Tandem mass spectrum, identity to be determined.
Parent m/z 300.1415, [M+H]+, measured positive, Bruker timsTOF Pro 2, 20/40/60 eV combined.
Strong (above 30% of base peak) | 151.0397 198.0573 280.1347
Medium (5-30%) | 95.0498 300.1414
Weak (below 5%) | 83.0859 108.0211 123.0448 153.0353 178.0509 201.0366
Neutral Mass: 299.1333
Precursor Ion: C15H20F2NO3+
Fragments: 280.1347 C15H19FNO3+; 198.0573 C9H9FNO3+; 151.0397 C8H7O3+
Formula: C15H19F2NO3
Rdbe: 6
Groups: amide, methoxy, benzene ring
Smiles: O(c1cc(OC)ccc1C(=O)NCC1(C)CCC1)C(F)F
